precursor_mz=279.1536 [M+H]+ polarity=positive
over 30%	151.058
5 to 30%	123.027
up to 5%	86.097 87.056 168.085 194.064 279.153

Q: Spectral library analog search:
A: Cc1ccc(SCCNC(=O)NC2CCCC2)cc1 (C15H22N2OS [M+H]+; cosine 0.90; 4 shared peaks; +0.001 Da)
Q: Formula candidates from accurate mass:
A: C12H23FN2O2S (-0.4 ppm), C20H19F (-2.7 ppm), C15H22N2OS (+3.7 ppm), C12H20F2N2O3 (+7.6 ppm), C16H23O2P (+9.9 ppm); 18 CHNOPSFCl formulas within 10 ppm
Q: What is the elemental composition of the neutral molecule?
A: C15H22N2OS
Q: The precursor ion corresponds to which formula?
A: C15H23N2OS+
Q: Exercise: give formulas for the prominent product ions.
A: 151.058 C9H11S+; 123.027 C7H7S+
Q: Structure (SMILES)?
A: Cc1ccc(SCCNC(=O)NC(C)C2CC2)cc1
Q: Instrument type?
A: Bruker timsTOF Pro 2
Q: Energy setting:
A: 20 eV
